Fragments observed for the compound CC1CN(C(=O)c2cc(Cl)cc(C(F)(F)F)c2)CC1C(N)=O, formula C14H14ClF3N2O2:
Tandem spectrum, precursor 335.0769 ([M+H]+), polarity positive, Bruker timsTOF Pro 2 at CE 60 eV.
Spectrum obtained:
178.9877 100
206.9822 15
206.9943 5
144.0190 5
143.0109 2
